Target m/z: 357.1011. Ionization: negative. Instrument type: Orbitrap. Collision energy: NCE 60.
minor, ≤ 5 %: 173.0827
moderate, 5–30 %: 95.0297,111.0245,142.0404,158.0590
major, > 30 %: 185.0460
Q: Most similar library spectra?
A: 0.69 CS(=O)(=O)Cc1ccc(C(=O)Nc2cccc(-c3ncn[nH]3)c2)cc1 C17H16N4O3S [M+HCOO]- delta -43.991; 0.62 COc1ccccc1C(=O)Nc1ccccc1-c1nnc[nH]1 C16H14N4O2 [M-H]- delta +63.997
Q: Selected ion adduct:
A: [M+HCOO]-
Q: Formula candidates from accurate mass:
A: C10H19Cl2FN6 (-1.1 ppm), C16H13FN4O2 (+2.1 ppm), C15H18ClFN2O2 (-3.8 ppm), C11H14ClFN8 (+4.8 ppm); 24 CHNOPSFCl formulas within 5 ppm
Q: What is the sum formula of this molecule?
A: C16H13FN4O2
Q: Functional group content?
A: amide; methoxy; benzene ring; aryl fluoride
Q: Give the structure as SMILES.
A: COc1ccc(F)cc1C(=O)Nc1cccc(-c2ncn[nH]2)c1
